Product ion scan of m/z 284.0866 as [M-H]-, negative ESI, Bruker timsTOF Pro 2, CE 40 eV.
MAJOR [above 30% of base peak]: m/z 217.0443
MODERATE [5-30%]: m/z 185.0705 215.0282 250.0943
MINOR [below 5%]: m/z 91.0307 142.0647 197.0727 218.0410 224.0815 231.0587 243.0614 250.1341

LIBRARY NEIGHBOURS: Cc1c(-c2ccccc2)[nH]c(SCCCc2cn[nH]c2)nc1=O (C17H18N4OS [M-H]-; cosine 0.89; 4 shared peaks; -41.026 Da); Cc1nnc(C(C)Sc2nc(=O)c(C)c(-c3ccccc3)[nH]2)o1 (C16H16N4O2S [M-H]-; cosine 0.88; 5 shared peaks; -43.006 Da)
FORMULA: C15H15N3OS
FRAGMENTS: 217.0443 C11H9N2OS-, 215.0282 C11H7N2OS-, 185.0705 C11H9N2O-, 91.0307 C5H3N2-
GROUPS: nitrile; thioether; benzene ring; pyrimidine
SMILES: Cc1c(-c2ccccc2)[nH]c(SCCCC#N)nc1=O
